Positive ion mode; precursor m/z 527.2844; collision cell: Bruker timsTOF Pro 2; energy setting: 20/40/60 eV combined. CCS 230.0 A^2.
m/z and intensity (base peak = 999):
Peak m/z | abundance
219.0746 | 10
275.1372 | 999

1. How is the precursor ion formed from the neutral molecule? [2M+Na]+
2. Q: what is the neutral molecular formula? C13H20N2O3
3. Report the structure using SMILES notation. CC(C)(C)n1nc(C(=O)OCCO)cc1C1CC1
